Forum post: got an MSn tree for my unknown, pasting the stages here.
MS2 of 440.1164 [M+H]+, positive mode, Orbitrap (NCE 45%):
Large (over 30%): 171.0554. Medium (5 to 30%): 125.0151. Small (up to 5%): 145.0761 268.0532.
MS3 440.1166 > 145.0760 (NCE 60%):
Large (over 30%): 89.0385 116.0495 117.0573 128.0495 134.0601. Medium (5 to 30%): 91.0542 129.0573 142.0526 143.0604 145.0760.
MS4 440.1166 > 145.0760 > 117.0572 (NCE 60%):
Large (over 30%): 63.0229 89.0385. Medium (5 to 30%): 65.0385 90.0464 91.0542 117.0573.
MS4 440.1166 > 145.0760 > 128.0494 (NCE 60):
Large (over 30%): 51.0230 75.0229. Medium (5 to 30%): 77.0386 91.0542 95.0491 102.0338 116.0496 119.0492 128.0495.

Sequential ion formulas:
C26H19ClN3O2+ -(C17H10ClNO2)-> C9H9N2+ -(CH2N)-> C8H7N+
C26H19ClN3O2+ -(C17H10ClNO2)-> C9H9N2+ -(H3N)-> C9H6N+
formula	C26H18ClN3O2
name	Entasobulin
smiles	O=C(Nc1ccc2ncccc2c1)C(=O)c1cn(Cc2ccc(Cl)cc2)c2ccccc12
